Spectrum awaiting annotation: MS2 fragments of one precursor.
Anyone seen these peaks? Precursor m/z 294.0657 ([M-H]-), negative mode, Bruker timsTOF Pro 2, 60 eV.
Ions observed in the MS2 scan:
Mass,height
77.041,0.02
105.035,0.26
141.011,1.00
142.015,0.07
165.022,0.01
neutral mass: 295.0724
precursor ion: C13H13ClN3O3-
fragments: 141.011 C7H6ClO-; 105.035 C7H5O-
formula: C13H14ClN3O3
rdbe: 8
groups: amide; benzene ring; aryl chloride
smiles: CCc1nonc1NC(=O)COc1ccc(Cl)cc1C
